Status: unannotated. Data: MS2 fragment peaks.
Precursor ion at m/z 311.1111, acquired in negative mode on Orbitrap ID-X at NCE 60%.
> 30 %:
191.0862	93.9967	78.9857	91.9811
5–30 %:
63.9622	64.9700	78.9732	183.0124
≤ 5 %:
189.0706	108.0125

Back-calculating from [M-H]-, 311.1111 + 1.0073 yields a neutral mass of 312.1184 Da.
Candidates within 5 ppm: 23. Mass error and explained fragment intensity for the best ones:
C10H22FN4O2PS -0.4 ppm, 98%
C9H18F2N6O2S +1.2 ppm, 98%
C11H24N2O4S2 +2.0 ppm, 98%
Result: C11H24N2O4S2 (+2.0 ppm, RDBE 1). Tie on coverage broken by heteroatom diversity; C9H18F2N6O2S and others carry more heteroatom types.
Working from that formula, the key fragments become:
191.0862 C7H15N2O2S-, loss of C4H8O2S
93.9967 CH4NO2S-, loss of C10H19NO2S
91.9811 CH2NO2S-, loss of C10H21NO2S
78.9857 CH3O2S-, loss of C10H20N2O2S
78.9732 HNO2S-, loss of C11H22NO2S
64.9700 HO2S-, loss of C11H22N2O2S
63.9622 O2S-, loss of C11H23N2O2S
Bond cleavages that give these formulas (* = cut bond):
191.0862 *N1CCCCC1CNS(C)(=O)=O
93.9967 *NS(C)(=O)=O
91.9811 *NS(C)(=O)=O
78.9857 *S(C)(=O)=O
In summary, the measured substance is CCCCS(=O)(=O)N1CCCCC1CNS(C)(=O)=O, of composition C11H24N2O4S2.
